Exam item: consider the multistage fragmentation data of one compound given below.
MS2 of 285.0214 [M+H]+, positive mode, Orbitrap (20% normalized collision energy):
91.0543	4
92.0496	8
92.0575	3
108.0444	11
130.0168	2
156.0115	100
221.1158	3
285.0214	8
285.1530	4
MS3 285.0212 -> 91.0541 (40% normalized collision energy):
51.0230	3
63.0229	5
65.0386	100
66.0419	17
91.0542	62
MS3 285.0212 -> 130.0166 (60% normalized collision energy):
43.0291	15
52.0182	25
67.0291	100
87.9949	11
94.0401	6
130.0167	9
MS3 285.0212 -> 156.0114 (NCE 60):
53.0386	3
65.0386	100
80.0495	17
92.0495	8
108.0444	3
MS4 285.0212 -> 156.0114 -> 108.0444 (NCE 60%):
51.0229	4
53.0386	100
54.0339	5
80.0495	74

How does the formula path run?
C10H10ClN4O2S+ -(C6H5NO2S)-> C4H5ClN3+
C10H10ClN4O2S+ -(C4H4ClN3)-> C6H6NO2S+ -(OS)-> C6H6NO+
formula: C10H9ClN4O2S
smiles: n1nc(NS(=O)(=O)c2ccc(N)cc2)ccc1Cl
name: Sulfachloropyridazine
